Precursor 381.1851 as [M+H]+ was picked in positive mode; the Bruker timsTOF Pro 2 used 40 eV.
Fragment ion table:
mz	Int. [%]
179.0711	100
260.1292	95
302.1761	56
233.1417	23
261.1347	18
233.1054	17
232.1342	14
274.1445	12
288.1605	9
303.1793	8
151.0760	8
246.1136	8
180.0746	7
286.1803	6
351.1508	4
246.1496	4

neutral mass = 380.1770
precursor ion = C19H29N2O4S+
fragments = 302.1761 C18H24NO3+, 260.1292 C15H18NO3+, 233.1417 C14H19NO2+, 232.1342 C14H18NO2+, 179.0711 C10H11O3+
formula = C19H28N2O4S
rdbe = 7
groups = amide, methoxy, benzene ring, pyrrolidine
name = 1-(3,5-dimethoxy-4-methylbenzoyl)-7-(methylimino)-7lambda6-thia-1-azaspiro[4.5]decan-7-one
smiles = CN=S1(=O)CCCC2(CCCN2C(=O)c2cc(OC)c(C)c(OC)c2)C1
